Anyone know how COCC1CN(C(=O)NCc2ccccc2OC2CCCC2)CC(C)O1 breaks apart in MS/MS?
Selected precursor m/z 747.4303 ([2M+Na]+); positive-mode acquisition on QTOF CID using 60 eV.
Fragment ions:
168.1007; I=4 | 211.1046; I=5 | 317.1482; I=11 | 385.2105; I=100
CCS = 271.0
